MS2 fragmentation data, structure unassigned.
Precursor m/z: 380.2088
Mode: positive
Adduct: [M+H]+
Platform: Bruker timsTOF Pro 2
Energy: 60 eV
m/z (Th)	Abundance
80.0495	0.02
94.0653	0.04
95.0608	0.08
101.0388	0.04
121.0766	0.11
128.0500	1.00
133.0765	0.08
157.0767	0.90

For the [M+H]+ case the neutral comes to 380.2088 - 1.0073 = 379.2015 Da.
Of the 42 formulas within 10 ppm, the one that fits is C21H25N5O2 (+1.8 ppm, RDBE 12).
Taking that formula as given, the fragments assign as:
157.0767 C10H9N2+, loss of C11H17N3O2
133.0765 C8H9N2+, loss of C13H17N3O2
128.0500 C9H6N+, loss of C12H20N4O2
121.0766 C7H9N2+, loss of C14H17N3O2
95.0608 C5H7N2+, loss of C16H19N3O2
Substructures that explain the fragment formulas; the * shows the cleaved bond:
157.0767 *CNc1ccc2ccccc2n1
128.0500 *c1ccc2ccccc2n1
95.0608 *C(*)c1cnn(C)c1
Spectrum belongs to rac-(4R,5S)-1-(2-methoxyethyl)-5-(1-methyl-1H-pyrazol-4-yl)-4-{[(quinolin-2-yl)amino]methyl}pyrrolidin-2-one (C21H25N5O2); structure given as COCCN1C(=O)CC(CNc2ccc3ccccc3n2)C1c1cnn(C)c1.
